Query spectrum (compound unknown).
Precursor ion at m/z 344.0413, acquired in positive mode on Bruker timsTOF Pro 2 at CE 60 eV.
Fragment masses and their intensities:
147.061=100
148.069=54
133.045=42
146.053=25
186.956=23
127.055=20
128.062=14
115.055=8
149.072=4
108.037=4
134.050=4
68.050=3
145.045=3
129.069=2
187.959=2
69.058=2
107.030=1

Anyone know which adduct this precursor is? [M+H]+. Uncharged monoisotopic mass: 343.0332. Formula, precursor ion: C13H16BrFN3O2+. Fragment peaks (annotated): 148.069 C10H9F+, 147.061 C10H8F+, 133.045 C9H6F+. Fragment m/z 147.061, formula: C10H8F+. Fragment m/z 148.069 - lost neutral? C3H7BrN3O2. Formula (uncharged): C13H15BrFN3O2. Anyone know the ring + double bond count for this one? 7. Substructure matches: amide, imide, tertiary amine, urea, benzene ring, pyrrolidine, aryl fluoride. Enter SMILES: NC(=O)NC(=O)CN1CCCC1c1ccc(Br)c(F)c1. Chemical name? {2-[2-(4-bromo-3-fluorophenyl)pyrrolidin-1-yl]acetyl}urea.
